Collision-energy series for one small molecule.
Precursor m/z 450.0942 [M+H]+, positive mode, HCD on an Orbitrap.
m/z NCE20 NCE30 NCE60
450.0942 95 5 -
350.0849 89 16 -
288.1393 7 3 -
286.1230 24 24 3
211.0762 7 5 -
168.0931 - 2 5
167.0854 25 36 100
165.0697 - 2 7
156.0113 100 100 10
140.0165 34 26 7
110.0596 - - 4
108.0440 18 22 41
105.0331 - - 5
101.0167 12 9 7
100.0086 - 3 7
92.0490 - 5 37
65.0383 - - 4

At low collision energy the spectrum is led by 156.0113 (C6H6NO2S+); at high energy, 167.0854 (C13H11+) takes over.
Q: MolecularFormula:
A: C23H19N3O3S2
Q: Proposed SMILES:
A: O=C(Nc1ccc(S(=O)(=O)Nc2nccs2)cc1)C(c1ccccc1)c1ccccc1
